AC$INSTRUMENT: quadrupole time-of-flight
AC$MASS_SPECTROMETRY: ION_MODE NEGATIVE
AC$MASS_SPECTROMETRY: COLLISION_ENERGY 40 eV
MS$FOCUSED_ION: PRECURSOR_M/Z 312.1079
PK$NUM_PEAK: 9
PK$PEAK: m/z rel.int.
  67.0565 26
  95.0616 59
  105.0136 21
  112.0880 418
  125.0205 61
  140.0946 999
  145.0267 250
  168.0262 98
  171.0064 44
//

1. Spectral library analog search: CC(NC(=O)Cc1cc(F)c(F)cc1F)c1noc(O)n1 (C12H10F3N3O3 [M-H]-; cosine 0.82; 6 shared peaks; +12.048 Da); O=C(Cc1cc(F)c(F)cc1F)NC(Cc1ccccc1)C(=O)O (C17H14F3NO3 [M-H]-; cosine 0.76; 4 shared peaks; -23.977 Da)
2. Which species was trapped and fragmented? [M-H]-
3. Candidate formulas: C13H14F3N5O (+0.4 ppm), C8H20FN7OS2 (-1.0 ppm), C9H19N3O9 (+9.7 ppm); 39 CHNOPSFCl formulas within 10 ppm
4. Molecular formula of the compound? C13H14F3N5O
5. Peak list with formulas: 171.0064 C8H2F3O-, 168.0262 C8H4F2NO-, 145.0267 C7H4F3-, 140.0946 C5H10N5-, 125.0205 C7H3F2-
6. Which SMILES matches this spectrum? c1(C(CCC)NC(=O)Cc2cc(F)c(F)cc2F)nnn[nH]1
7. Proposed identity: N-[1-(1H-1,2,3,4-tetrazol-5-yl)butyl]-2-(2,4,5-trifluorophenyl)acetamide
